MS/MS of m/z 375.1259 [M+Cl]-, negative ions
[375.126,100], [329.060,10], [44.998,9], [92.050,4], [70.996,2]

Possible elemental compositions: C13H26F2N4S2 (-0.6 ppm), C15H24N4O3S (-1.2 ppm), C16H17FN8 (+1.4 ppm); 21 CHNOPSFCl formulas within 5 ppm. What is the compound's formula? C15H24N4O3S. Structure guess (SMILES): CN(C)S(=O)(=O)N1CCC(CNC(=O)Nc2ccccc2)CC1. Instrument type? Orbitrap ID-X. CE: NCE 15/20/60 merged.
